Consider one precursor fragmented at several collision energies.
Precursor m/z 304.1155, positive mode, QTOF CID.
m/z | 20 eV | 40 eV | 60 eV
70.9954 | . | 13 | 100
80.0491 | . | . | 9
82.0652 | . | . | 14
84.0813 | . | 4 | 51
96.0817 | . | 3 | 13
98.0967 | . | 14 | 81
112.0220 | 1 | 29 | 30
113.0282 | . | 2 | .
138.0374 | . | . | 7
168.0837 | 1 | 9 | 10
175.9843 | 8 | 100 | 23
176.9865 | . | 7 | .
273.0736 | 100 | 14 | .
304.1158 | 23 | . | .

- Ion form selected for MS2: [M+H]+
- Which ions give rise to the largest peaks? 273.0736 C11H17N2O2S2+; 175.9843 C5H6NO2S2+; 112.0220 C5H6NS+; 98.0967 C6H12N+; 96.0817 C6H10N+; 84.0813 C5H10N+; 82.0652 C5H8N+
- Based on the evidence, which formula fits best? C12H21N3O2S2
- Structure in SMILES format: CNCC1CCN(S(=O)(=O)c2sc(C)nc2C)CC1
